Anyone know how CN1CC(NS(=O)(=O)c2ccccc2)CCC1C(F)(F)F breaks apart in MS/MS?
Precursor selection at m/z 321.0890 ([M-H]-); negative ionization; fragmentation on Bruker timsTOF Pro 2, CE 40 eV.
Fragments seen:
# BIG PEAKS [above 30% of base peak]
251.086 [C12H15N2O2S-] 182.029 [C8H8NO2S-] 156.013 [C6H6NO2S-] 141.002 [C6H5O2S-]
# MID-SIZE PEAKS [5-30%]
301.083 [C13H15F2N2O2S-] 118.067 92.051 [C6H6N-]
# SMALL PEAKS [below 5%]
321.089 [C13H16F3N2O2S-]
